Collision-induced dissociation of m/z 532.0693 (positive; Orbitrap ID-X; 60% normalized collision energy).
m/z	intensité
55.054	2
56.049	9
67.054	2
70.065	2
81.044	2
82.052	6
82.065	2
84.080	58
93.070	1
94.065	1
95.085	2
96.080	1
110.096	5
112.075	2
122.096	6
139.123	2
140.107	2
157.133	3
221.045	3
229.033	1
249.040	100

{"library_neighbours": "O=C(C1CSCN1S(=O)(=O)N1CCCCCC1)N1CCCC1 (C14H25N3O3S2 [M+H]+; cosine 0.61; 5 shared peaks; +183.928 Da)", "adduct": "[M+H]+", "formula": "C21H21F3IN3O2", "precursor_ion": "C21H22F3IN3O2+", "fragments": "249.040 C13H6F3NO+, 157.133 C8H17N2O+, 122.096 C8H12N+, 110.096 C7H12N+, 84.080 C5H10N+, 82.052 C4H6N2+, 56.049 C3H6N+", "diagnostic_ions": "84.080 = tetrahydropyridinium (piperidine type)", "smiles": "O=C(c1ccc(F)c(F)c1Nc1ccc(I)cc1F)N1CC(O)(C2CCCCN2)C1", "name": "Cobimetinib"}
